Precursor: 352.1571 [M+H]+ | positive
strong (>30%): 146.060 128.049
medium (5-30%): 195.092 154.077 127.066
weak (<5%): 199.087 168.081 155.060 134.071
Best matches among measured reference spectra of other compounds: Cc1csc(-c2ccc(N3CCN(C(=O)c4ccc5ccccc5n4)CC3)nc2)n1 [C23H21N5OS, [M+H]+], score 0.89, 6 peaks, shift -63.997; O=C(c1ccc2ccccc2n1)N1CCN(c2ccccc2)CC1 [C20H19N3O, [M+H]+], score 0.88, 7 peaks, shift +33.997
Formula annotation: C19H18FN5O
Can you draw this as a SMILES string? Cc1ncnc(N2CCN(C(=O)c3nccc4ccccc34)CC2)c1F
Which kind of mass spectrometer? Orbitrap ID-X
Collision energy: 60% (normalized)
